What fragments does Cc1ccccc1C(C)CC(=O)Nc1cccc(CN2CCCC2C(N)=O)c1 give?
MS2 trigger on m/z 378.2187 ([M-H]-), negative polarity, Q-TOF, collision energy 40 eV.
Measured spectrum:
strong (>30%): 147.0929 159.0936 218.1317 361.1951
medium (5-30%): 106.0676 143.0508 146.0624 159.0828 265.1455 277.1286 307.1825 319.1822 378.2146
weak (<5%): 83.0494
CCS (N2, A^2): 200.0
